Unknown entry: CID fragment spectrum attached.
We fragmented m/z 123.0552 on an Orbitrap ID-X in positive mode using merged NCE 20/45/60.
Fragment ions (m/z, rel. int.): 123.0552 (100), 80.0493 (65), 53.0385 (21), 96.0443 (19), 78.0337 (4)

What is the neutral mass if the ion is [M+H]+? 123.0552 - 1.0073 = 122.0479 Da.
One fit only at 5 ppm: C6H6N2O (error -0.7 ppm, ring plus double bond equivalents 5).
Fragments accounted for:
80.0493 C5H6N+, loss of isocyanic acid (CHNO)
78.0337 C5H4N+, loss of formamide (or NH3 + CO) (CH3NO)
The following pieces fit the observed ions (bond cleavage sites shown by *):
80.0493 *c1cccnc1
78.0337 *c1cccnc1
Structure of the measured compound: nicotinamide, C6H6N2O, NC(=O)c1cccnc1.
NPClassifier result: Alkaloids; Nicotinic acid alkaloids; Pyridine alkaloids
